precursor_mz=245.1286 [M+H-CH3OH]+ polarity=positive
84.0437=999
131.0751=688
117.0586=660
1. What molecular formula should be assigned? C15H20N2O3
2. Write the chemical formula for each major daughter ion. 84.0437 C4H6NO+
3. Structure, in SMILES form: C1CCN1C(=O)NCC(C)(C(=O)OC)c1ccccc1
4. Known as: methyl 3-[(azetidine-1-carbonyl)amino]-2-methyl-2-phenylpropanoate
5. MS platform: Bruker timsTOF Pro 2
6. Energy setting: 40 eV
7. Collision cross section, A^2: 152.6
